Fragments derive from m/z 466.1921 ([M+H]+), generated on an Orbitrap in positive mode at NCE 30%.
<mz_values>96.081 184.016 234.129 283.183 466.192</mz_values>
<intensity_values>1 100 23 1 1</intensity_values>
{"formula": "C23H29ClFN3O4", "rdbe": "10", "name": "cisapride", "smiles": "COc1cc(N)c(Cl)cc1C(=O)NC1CCN(CCCOc2ccc(F)cc2)CC1OC"}
